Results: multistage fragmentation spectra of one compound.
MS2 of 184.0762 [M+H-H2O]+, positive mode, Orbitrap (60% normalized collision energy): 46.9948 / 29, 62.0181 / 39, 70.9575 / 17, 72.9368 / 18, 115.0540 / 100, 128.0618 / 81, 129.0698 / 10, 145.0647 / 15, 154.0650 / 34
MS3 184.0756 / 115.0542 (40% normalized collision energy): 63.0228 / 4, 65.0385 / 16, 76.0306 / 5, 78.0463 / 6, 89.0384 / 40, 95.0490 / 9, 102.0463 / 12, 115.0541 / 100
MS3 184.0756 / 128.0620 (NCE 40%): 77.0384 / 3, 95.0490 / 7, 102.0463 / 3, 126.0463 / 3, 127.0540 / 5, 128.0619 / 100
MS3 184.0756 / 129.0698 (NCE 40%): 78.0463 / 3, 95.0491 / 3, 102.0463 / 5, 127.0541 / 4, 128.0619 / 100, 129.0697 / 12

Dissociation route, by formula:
C12H10NO+, minus C2HNO gives C10H9+
{"formula": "C12H11NO2", "smiles": "Cn1ccc(C(=O)O)c1-c1ccccc1"}
